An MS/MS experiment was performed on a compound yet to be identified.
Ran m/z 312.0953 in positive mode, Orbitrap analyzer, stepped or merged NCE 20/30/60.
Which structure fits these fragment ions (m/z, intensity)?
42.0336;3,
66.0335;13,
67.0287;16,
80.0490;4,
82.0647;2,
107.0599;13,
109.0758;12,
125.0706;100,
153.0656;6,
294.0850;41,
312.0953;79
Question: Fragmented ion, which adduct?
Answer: [M+H]+
Question: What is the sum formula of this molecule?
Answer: C14H12F3N3O2
Question: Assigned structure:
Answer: Cc1cc(C)nc(C(=O)Nc2ccc(OC(F)(F)F)cc2)n1
